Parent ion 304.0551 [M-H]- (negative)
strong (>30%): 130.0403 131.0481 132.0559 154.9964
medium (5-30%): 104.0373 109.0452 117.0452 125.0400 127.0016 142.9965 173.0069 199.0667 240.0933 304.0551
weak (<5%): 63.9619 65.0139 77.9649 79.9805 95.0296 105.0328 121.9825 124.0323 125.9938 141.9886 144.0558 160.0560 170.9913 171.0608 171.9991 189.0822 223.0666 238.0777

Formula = C14H12FN3O2S
Smiles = Cc1cc(F)ccc1S(=O)(=O)Nc1ccn2nccc2c1
Instrument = Orbitrap ID-X
Collision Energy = NCE 60%
